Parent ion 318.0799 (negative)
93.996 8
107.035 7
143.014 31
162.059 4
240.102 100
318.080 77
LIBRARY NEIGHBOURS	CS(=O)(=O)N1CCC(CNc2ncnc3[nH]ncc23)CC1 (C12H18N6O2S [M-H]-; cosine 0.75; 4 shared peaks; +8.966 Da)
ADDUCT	[M-H]-
FORMULA	C11H18ClN5O2S
SMILES	CS(=O)(=O)NC1CCCC1CNc1ncnc(N)c1Cl
INSTRUMENT	Bruker timsTOF Pro 2
COLLISION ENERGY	stepped 20/40/60 eV
CCS	192.4
